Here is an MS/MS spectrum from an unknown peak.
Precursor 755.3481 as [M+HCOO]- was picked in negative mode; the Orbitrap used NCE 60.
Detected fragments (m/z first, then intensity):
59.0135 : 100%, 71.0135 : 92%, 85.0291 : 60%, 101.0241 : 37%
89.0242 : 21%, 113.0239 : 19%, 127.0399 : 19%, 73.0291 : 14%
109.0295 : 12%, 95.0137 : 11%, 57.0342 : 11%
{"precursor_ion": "C37H55O16-", "fragments": "85.0291 C4H5O2-, 71.0135 C3H3O2-, 59.0135 C2H3O2-", "diagnostic_ions": "113.0239 = hexuronic-acid or hexose ring fragment; 59.0135 = acetate or sugar cross-ring ion", "formula": "C36H54O14", "rdbe": "10", "smiles": "COC1C(O)C(OC2CCC3(C=O)C(CCC4C3CCC3(C)C(C5=CC(=O)OC5)CCC43O)C2)OC(C)C1OC1OC(CO)C(O)C(O)C1O", "name": "Boivinide A", "main_family": "Apocynaceae"}
